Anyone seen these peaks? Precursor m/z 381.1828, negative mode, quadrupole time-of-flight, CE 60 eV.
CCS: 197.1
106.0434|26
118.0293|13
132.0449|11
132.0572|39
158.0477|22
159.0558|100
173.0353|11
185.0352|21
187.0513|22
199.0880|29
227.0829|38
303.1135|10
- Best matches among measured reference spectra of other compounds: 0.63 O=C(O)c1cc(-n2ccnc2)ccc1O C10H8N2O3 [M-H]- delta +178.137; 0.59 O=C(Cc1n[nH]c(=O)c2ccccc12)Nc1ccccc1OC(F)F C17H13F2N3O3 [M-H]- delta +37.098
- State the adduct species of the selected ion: [M-H]-
- Candidate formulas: C22H26N2O4 (+2.1 ppm), C10H26F4N8OS (+3.8 ppm), C14H30N4O6S (+3.8 ppm), C22H27ClN4 (-6.1 ppm); 72 CHNOPSFCl formulas within 10 ppm
- Molecular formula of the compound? C22H26N2O4
- Resolved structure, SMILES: COC(=O)Nc1cccc(C(=O)N2CCC(Cc3ccc(OC)cc3)CC2)c1
